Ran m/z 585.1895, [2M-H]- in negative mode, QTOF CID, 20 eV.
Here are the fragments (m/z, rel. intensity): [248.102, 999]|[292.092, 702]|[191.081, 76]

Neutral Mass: 293.0987
Formula: C11H14F3N3O3
Precursor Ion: C22H27F6N6O6-
Fragments: 292.092 C11H13F3N3O3-; 248.102 C10H13F3N3O-
Smiles: C(F)(F)(F)c1nn(C)cc1CN(C)C(=O)C(C)C(=O)O
